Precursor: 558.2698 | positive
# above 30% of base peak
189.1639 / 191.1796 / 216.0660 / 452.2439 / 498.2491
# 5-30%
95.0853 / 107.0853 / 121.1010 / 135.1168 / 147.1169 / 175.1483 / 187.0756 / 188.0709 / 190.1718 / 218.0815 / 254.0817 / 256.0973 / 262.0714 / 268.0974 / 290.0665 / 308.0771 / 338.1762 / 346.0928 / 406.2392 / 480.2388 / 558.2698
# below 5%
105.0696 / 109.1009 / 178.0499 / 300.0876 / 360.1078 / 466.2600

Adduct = [M+H]+
Candidate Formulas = C26H35F4N5O4 (0.0 ppm), C30H39NO9 (+0.1 ppm), C26H50Cl2NO3PS (-0.2 ppm), C25H36N9O4P (-0.5 ppm), C37H33F2N3 (-3.1 ppm); 158 CHNOPSFCl formulas within 5 ppm
Formula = C30H39NO9
Fragments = 498.2491 C28H36NO7+; 452.2439 C27H34NO5+; 406.2392 C26H32NO3+; 308.0771 C14H14NO7+; 262.0714 C13H12NO5+; 216.0660 C12H10NO3+; 191.1796 C14H23+; 189.1639 C14H21+
Neutral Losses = C2H4O2 (acetic acid) to 498.2491
Class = Carboxylic acids and derivatives / Amino acids, peptides, and analogues
Smiles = CC(=O)OC1CCC2(C)C(CCC(C)C23Cc2c(O)cc4c(c2O3)CN(C(CCC(=O)O)C(=O)O)C4=O)C1(C)C
Instrument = Orbitrap ID-X
Collision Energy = NCE 20/30/60 merged
